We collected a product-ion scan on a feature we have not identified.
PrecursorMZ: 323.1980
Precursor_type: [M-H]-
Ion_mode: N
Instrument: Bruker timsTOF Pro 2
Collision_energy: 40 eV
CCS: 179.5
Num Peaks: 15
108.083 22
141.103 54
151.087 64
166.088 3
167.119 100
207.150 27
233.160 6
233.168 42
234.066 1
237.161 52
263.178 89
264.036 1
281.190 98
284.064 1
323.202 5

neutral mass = 324.2049
precursor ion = C17H27N2O4-
formula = C17H28N2O4
smiles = CC(=O)NC1(C(=O)NC2CC(O)C23CCOCC3)CCCCC1
